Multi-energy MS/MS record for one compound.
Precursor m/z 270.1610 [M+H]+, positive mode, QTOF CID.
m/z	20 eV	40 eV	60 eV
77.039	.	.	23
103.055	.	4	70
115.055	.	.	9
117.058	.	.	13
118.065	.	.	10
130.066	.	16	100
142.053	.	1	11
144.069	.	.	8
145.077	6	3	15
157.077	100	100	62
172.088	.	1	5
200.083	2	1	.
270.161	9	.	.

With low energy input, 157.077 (C10H9N2+) is the prominent product ion; with high energy input, 130.066 (C9H8N+) is.
Q: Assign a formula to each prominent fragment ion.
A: 157.077 C10H9N2+, 145.077 C9H9N2+, 142.053 C9H6N2+, 130.066 C9H8N+, 117.058 C8H7N+, 77.039 C6H5+
Q: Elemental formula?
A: C16H19N3O
Q: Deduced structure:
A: CC1(CC(=O)NCc2ccc(-c3c[nH]cn3)cc2)CC1
